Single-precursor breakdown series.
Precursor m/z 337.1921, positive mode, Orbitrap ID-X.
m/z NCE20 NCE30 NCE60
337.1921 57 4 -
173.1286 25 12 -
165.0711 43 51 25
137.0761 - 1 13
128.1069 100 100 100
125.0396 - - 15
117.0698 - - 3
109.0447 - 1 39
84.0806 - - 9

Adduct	[M+H]+
Fragments	173.1286 C8H17N2O2+; 165.0711 C10H10FO+; 137.0761 C9H10F+; 128.1069 C7H14NO+; 125.0396 C7H6FO+; 109.0447 C7H6F+
Formula	C18H25FN2O3
Smiles	N(C(=O)C(C)(C)N1CCOCC1)C1CCCOc2cc(F)ccc21
